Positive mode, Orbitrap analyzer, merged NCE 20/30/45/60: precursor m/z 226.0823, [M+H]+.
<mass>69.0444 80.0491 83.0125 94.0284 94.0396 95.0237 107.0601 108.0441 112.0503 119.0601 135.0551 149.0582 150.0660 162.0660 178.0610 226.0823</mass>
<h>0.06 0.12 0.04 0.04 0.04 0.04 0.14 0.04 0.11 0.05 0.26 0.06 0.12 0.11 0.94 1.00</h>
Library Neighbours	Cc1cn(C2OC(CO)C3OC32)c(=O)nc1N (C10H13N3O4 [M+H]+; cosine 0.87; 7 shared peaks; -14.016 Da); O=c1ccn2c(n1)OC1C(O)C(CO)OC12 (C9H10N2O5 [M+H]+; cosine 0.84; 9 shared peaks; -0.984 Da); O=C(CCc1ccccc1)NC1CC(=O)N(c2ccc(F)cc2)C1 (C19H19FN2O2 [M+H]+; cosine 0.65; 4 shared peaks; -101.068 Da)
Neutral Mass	225.0750
Candidate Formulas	C9H11N3O4 (+0.3 ppm), C7H13F2N3OS (+1.3 ppm), C9H17ClFNS (-1.8 ppm); 4 CHNOPSFCl formulas within 5 ppm
Formula	C9H11N3O4
Groups	alcohol, pyrimidine
Smiles	N=c1ccn2c(n1)OC1C(O)C(CO)OC12
